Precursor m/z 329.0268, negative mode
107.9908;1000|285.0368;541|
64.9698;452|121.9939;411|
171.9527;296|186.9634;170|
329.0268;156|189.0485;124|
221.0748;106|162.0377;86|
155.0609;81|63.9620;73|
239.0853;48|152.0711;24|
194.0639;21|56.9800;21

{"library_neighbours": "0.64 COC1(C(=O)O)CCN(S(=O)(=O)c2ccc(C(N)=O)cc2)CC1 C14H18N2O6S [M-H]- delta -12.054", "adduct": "[M-H]-", "neutral_mass": "330.0344", "formula": "C12H14N2O5S2", "smiles": "COC1(C(=O)O)CCN(S(=O)(=O)c2ccc(C#N)s2)CC1", "instrument": "Orbitrap ID-X", "collision_energy": "NCE 30%"}
